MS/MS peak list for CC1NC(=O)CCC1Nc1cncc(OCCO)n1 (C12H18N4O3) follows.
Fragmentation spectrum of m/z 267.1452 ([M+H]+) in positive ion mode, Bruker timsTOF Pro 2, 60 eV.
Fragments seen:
67.030 42 C3H3N2+
82.066 40 C5H8N+
84.056 44 C3H6N3+
84.081 34 C5H10N+
92.050 25 C6H6N+
94.040 59 C4H4N3+
95.025 67 C4H3N2O+
95.061 45 C5H7N2+
107.061 28 C6H7N2+
109.077 37 C6H9N2+
112.051 100 C4H6N3O+
120.057 26 C6H6N3+
121.064 27
122.071 31 C6H8N3+
134.071 74 C7H8N3+
148.051 39 C7H6N3O+
Collision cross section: 156.6
